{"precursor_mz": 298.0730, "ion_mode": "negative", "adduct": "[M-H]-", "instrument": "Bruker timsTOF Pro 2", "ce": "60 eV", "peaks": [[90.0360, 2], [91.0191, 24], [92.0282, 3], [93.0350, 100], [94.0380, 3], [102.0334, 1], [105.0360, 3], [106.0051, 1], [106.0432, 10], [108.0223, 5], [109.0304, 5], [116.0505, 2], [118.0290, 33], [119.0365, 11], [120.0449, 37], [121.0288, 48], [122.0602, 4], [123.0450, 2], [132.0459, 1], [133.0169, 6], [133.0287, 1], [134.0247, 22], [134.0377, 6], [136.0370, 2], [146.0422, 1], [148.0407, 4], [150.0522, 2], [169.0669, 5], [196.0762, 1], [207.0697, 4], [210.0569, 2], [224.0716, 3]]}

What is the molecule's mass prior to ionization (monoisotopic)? 299.0794
Identify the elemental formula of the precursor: C16H12NO5-
What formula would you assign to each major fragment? 121.0288 C7H5O2-, 120.0449 C7H6NO-, 93.0350 C6H5O-
What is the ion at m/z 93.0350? C6H5O-
Loss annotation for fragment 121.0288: C9H7NO3
From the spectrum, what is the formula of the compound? C16H13NO5
How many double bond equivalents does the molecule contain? 11
Functional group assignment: carboxylic acid, amide, benzene ring
SMILES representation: O=C(O)c1ccc(C(=O)NCc2cccc3c2OCO3)cc1
